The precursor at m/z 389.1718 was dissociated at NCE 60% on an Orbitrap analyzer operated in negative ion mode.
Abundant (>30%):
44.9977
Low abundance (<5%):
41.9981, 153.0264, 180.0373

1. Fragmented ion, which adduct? [M+HCOO]-
2. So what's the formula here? C19H24N2O4
3. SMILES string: COc1cccc(C(O)CNC(=O)NC(C)c2cccc(OC)c2)c1
